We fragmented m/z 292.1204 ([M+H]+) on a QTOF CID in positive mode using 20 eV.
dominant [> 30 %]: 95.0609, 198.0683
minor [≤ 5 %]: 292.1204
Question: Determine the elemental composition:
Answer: C15H18ClN3O
Question: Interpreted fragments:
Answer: 198.0683 C10H13ClNO+, 95.0609 C5H7N2+
Question: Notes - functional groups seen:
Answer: tertiary amine, benzene ring, morpholine, pyrazole, aryl chloride
Question: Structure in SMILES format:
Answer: c1(C)n[nH]cc1CN1CCOC(c2ccc(Cl)cc2)C1
